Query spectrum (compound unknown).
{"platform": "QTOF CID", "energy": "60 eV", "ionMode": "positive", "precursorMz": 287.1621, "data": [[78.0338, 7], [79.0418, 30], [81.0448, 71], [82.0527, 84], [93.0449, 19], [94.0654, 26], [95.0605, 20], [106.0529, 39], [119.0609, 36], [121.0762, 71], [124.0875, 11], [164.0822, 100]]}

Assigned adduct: [M+H]+. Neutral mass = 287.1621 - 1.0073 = 286.1548 Da.
The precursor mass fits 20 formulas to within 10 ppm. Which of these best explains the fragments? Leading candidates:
C11H19FN6O2 -1.8 ppm, 100%
C14H18N6O +2.1 ppm, 100%
C12H23N4O2P -3.6 ppm, 100%
Rather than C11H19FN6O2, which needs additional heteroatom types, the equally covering C14H18N6O is selected (+2.1 ppm, RDBE 9).
The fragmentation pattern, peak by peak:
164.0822 C8H10N3O+, loss of C6H9N3
121.0762 C7H9N2+, loss of C7H10N4O
119.0609 C7H7N2+, loss of C7H12N4O
106.0529 C6H6N2+, loss of C8H13N4O
95.0605 C5H7N2+, loss of C9H12N4O
94.0654 C6H8N+, loss of C8H11N5O
82.0527 C4H6N2+, loss of C10H13N4O
81.0448 C4H5N2+, loss of C10H14N4O
79.0418 C5H5N+, loss of C9H14N5O
Output: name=6-(dimethylamino)-N-{5H,6H,7H,8H-imidazo[1,2-a]pyridin-6-yl}pyridazine-3-carboxamide; formula=C14H18N6O; smiles=CN(C)c1ccc(C(=O)NC2CCc3nccn3C2)nn1
